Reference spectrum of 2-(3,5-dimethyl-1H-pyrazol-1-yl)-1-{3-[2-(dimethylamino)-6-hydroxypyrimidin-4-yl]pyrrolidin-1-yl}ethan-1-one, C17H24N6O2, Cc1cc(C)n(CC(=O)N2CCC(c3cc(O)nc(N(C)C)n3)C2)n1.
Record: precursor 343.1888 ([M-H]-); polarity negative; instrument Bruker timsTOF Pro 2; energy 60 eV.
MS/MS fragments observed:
**30-100%** 164.0826,207.1239
**5-30%** 121.0399,151.0746,178.0980,205.1088
**0-5%** 134.0479,152.0829,177.0895
